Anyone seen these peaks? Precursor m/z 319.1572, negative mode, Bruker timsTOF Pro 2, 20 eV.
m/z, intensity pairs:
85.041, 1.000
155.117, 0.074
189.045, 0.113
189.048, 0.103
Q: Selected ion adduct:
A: [M-H]-
Q: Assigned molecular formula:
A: C16H21FN4O2
Q: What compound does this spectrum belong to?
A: 1-{1-[3-(4-fluorophenyl)-1,2,4-oxadiazol-5-yl]ethyl}-3-(3-methylbutan-2-yl)urea
Q: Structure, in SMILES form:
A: CC(NC(=O)NC(C)C(C)C)c1nc(-c2ccc(F)cc2)no1
